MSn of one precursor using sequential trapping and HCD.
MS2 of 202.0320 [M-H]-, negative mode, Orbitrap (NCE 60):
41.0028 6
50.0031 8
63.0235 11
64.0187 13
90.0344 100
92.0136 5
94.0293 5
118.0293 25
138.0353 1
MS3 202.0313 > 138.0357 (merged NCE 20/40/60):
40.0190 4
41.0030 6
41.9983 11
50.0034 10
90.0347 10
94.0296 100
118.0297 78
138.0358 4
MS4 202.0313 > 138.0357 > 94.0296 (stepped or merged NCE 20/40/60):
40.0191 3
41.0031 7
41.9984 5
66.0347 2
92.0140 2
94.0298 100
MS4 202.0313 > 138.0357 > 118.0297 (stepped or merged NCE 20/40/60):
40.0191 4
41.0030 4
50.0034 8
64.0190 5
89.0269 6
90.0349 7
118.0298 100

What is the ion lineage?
C8H6F2NO3- -(CHFO2)-> C7H5FNO- -(C2HF)-> C5H4NO-
C8H6F2NO3- -(CHFO2)-> C7H5FNO- -(FH)-> C7H4NO-
- What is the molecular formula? C8H7F2NO3
- Elucidated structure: O=C(O)c1ccn(CC(F)F)c(=O)c1
